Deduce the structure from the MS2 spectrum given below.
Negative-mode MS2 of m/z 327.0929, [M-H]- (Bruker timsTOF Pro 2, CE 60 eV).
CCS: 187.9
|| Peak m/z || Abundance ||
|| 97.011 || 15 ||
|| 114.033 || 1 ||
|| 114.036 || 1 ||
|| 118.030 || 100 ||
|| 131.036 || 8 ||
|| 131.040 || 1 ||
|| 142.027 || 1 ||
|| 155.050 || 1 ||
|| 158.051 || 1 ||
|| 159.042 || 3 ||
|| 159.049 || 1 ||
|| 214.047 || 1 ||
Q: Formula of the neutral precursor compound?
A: C16H16N4O2S
Q: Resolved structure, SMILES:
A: c1(-c2nc(CNC(=O)c3ccc(C)s3)n[nH]2)ccc(OC)cc1
